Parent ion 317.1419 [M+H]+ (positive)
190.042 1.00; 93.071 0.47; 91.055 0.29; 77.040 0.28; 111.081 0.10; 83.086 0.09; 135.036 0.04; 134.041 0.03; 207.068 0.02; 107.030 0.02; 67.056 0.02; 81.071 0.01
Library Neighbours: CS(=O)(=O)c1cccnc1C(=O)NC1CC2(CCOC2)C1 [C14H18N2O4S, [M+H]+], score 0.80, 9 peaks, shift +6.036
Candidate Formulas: C17H21N2O2P (+1.8 ppm), C16H17FN4O2 (+3.4 ppm), C10H19F3N4O4 (-3.8 ppm); 47 CHNOPSFCl formulas within 10 ppm
Formula: C16H17FN4O2
Fragments: 190.042 C9H5FN3O+; 111.081 C7H11O+; 83.086 C6H11+
Smiles: O=C(NC12CCCC1OCC2)c1cnn(-c2ccc(F)cc2)n1
Instrument: Bruker timsTOF Pro 2
Collision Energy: 40 eV
Ccs: 174.4
